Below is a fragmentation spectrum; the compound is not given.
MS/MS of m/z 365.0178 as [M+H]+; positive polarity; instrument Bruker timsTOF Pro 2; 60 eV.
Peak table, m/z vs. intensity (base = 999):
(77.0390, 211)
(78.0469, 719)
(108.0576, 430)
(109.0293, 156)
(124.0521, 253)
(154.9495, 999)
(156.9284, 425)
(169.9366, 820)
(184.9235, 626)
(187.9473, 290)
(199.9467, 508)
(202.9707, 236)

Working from [M+H]+: M = 365.0178 - 1.0073 = 364.0105 Da.
Elemental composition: C12H17BrN2O4S, +3.5 ppm, RDBE 5.
Major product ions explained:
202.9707 C7H8BrO2+, loss of C5H10N2O2S
199.9467 C7H5BrO2+, loss of C5H13N2O2S
169.9366 C6H3BrO+, loss of C6H15N2O3S
154.9495 C6H4Br+, loss of C6H14N2O4S
108.0576 C7H8O+, loss of C5H10BrN2O3S
77.0390 C6H5+, loss of C6H13BrN2O4S; phenyl
Conclusion: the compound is COc1cc(OC)c(S(=O)(=O)N2CCC(N)C2)cc1Br, formula C12H17BrN2O4S.
